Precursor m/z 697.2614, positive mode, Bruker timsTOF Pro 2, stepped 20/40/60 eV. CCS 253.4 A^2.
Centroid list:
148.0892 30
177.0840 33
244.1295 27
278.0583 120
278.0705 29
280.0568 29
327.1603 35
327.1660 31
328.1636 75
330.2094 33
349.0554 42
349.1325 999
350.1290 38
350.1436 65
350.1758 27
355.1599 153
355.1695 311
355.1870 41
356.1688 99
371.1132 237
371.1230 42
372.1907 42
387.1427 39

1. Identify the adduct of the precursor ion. [2M+H]+
2. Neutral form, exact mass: 348.1256
3. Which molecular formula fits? C16H20N4O3S
4. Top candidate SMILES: Cc1ccccc1-c1nnc(S(=O)(=O)CC(=O)N(C)C2CC2)n1C
